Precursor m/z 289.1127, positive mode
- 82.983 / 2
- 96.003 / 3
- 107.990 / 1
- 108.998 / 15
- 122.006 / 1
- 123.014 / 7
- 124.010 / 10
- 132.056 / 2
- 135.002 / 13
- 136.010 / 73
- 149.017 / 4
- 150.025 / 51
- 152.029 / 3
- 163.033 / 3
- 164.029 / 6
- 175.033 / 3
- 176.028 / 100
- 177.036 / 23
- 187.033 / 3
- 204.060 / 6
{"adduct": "[M+H]+", "candidate_formulas": "C9H20O10 (-0.8 ppm), C9H19F2N2O4P (+1.3 ppm), C14H16N4OS (+3.3 ppm), C8H18F2N4O3S (-4.7 ppm); 35 CHNOPSFCl formulas within 10 ppm", "formula": "C14H16N4OS", "precursor_ion": "C14H17N4OS+", "fragments": "176.028 C8H6N3S+; 136.010 C6H4N2S+; 135.002 C6H3N2S+", "smiles": "O=C(NC1CC1)C1CCCN1c1ncnc2ccsc12", "instrument": "Bruker timsTOF Pro 2", "collision_energy": "60 eV", "ccs": "164.5"}
